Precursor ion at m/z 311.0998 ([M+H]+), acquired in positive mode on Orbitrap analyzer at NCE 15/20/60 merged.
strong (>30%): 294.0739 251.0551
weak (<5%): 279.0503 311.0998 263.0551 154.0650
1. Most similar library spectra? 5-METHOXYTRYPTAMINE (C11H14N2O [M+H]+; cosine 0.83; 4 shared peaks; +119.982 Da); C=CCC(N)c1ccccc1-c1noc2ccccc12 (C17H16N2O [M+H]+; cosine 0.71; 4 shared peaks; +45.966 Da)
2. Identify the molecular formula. C15H13F3N2O2
3. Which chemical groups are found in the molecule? amide, methoxy, aniline nitrogen, benzene ring, trifluoromethyl
4. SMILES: COc1ccc(Nc2cccc(C(F)(F)F)c2)c(C(N)=O)c1
